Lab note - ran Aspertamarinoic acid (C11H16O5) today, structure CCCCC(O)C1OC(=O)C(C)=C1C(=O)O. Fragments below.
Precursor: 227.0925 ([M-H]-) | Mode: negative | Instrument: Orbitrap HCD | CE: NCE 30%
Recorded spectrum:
# M/Z  abundance  annotation
69.0343  80  C4H5O-
97.0292  1000  C5H5O2-
121.1020  89  C9H13-
141.0191  33  C6H5O4-
